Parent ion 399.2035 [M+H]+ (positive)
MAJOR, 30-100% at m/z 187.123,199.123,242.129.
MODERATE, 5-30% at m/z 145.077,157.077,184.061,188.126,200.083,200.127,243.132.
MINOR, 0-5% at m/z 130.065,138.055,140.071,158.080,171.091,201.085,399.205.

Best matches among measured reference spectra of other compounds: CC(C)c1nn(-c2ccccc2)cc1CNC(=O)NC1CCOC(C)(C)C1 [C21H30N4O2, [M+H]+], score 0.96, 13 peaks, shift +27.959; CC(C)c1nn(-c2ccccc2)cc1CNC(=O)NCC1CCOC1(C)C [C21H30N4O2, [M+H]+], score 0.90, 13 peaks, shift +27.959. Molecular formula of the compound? C21H26N4O4. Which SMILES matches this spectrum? CC(C)c1nn(-c2ccccc2)cc1CNC(=O)N1CC2COCC2(C(=O)O)C1. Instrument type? Bruker timsTOF Pro 2. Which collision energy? 40 eV. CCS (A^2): 199.2.
